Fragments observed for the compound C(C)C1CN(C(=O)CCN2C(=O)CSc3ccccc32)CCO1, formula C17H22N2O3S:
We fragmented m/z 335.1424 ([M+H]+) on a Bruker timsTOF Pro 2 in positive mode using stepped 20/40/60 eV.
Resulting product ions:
220.0433   100%
150.0379   84%
178.0325   36%
117.0578   25%
335.1431   12%
166.0327   10%
109.0110   4%
116.1074   3%
170.1181   3%
CCS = 178.5
